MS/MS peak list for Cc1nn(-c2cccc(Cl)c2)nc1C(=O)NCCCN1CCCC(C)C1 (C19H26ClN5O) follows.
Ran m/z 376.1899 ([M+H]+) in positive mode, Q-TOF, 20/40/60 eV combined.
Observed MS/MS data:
- HIGH: 220.028	277.085	376.191
- MID: 151.006	219.043
- LOW: 111.000
Ion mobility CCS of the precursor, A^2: 198.0
